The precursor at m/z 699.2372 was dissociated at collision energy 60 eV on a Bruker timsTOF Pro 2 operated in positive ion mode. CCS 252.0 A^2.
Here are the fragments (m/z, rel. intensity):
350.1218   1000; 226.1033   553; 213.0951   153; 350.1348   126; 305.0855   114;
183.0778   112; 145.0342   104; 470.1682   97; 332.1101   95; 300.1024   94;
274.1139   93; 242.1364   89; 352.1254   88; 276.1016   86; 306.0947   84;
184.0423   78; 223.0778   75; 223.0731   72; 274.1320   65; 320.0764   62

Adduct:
[2M+H]+
What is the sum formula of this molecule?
C18H20FNO3S
Note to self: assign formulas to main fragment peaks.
350.1218 C18H21FNO3S+, 184.0423 C8H10NO2S+
Resolved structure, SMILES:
CCS(=O)(=O)c1ccc(N2CCOC(c3cccc(F)c3)C2)cc1
Compound:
4-[4-(ethanesulfonyl)phenyl]-2-(3-fluorophenyl)morpholine
